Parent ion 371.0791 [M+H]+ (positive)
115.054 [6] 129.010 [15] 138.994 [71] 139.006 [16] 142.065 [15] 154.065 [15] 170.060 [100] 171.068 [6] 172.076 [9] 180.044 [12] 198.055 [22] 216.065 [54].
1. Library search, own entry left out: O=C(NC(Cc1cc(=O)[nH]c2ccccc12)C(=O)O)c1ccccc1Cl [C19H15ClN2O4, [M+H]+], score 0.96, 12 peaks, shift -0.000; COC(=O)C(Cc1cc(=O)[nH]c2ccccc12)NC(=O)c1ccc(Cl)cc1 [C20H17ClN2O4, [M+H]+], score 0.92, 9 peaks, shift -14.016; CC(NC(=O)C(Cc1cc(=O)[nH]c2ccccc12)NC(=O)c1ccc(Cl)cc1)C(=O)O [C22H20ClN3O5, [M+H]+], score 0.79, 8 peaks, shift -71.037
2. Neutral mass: 370.0720
3. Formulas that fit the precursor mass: C19H15ClN2O4 (-0.6 ppm), C16H18O8S (-1.1 ppm), C10H8F6N8O (-1.9 ppm); 80 CHNOPSFCl formulas within 5 ppm
4. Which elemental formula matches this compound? C19H15ClN2O4
5. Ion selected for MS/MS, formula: C19H16ClN2O4+
6. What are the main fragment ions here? 216.065 C12H10NO3+; 198.055 C12H8NO2+; 170.060 C11H8NO+; 142.065 C10H8N+; 138.994 C7H4ClO+
7. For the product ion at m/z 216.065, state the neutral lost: C7H6ClNO
8. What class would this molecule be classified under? Benzenoids > Benzene and substituted derivatives > Benzoic acids and derivatives
9. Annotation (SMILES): O=C(NC(Cc1cc(=O)[nH]c2ccccc12)C(=O)O)c1ccc(Cl)cc1
10. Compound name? rebamipide
11. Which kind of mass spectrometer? Orbitrap ID-X
12. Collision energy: NCE 60%
